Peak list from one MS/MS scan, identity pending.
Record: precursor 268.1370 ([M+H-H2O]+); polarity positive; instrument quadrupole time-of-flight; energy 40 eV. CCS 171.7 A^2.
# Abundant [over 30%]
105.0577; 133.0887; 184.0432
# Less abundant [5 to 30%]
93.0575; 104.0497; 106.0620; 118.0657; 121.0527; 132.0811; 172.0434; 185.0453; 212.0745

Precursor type [M+H-H2O]+; M(neutral) = 268.1370 + 17.0033 = 285.1403 Da.
formula_candidates=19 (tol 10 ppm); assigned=C14H23NO3S; error=+1.5 ppm; rdbe=4
Proposed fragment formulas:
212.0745 C10H14NO2S+, loss of C4H8
184.0432 C8H10NO2S+, loss of C6H12
172.0434 C7H10NO2S+, loss of C7H12
133.0887 C9H11N+, loss of C5H11O2S
132.0811 C9H10N+, loss of C5H12O2S
118.0657 C8H8N+, loss of C6H14O2S
105.0577 C7H7N+, loss of C7H15O2S
104.0497 C7H6N+, loss of C7H16O2S
93.0575 C6H7N+, loss of C8H15O2S
Best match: CCC(C)C(C)(O)CNc1ccc(S(C)(=O)=O)cc1 [C14H23NO3S]
